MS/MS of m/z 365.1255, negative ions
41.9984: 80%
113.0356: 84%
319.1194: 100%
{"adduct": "[M+HCOO]-", "formula": "C18H16N4O2", "fragments": "319.1194 C18H15N4O2-, 113.0356 C4H5N2O2-, 41.9984 CNO-", "diagnostic_ions": "41.9984 = cyanate", "groups": "amide, benzene ring, pyridine", "smiles": "CNC(=O)CNC(=O)c1cc(-c2ccccn2)nc2ccccc12", "instrument": "Orbitrap ID-X, MSn scans merged into one pseudo-MS2", "collision_energy": "stepped or merged NCE 20/30/40/60"}
